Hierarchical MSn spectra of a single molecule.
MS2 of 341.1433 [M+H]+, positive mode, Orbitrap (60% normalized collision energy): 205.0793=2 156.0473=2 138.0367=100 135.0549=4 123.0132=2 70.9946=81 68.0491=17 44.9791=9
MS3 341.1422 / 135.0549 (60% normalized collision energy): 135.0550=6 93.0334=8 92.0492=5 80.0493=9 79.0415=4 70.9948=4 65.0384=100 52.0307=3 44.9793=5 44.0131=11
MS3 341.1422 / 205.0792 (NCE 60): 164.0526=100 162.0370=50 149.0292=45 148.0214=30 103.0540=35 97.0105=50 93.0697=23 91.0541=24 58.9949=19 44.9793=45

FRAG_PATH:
C18H21N4OS+, minus C11H14N2S gives C7H7N2O+
C18H21N4OS+, minus C7H8N2O gives C11H13N2S+
1. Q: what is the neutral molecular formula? C18H20N4OS
2. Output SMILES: c1ccc2oc(N3CCN(Cc4csc(C5CC5)n4)CC3)nc2c1
